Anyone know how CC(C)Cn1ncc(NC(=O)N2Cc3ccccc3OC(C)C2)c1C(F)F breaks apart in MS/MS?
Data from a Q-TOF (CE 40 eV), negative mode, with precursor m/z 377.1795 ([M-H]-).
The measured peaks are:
{168.0940, 8%} <C8H11FN3->
{162.0923, 100%} <C10H12NO->
{160.0770, 5%} <C10H10NO->
{106.0417, 45%}
Collision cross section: 201.5
